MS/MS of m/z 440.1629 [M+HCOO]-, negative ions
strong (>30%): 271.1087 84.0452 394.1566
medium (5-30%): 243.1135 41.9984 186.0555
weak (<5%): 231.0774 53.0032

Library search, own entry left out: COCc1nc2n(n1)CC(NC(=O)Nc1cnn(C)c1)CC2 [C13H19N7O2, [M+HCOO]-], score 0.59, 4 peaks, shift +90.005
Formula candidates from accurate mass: C22H22FN3O3 (+0.4 ppm), C16H27ClF5NO2 (-0.9 ppm), C20H24F3N3S (+1.0 ppm), C15H22FN9OS (-1.3 ppm); 51 CHNOPSFCl formulas within 5 ppm
Which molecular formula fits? C22H22FN3O3
Assign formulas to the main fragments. 394.1566 C22H21FN3O3-, 271.1087 C15H15N2O3-, 84.0452 C4H6NO-
Key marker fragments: 41.9984 = cyanate
Please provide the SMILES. O=C(Nc1ccc(CN2CCCC2=O)cc1)C1CC(=O)N(c2ccccc2F)C1
Which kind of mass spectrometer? Orbitrap ID-X, MSn scans merged into one pseudo-MS2
Which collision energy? merged NCE 15/20/40/60
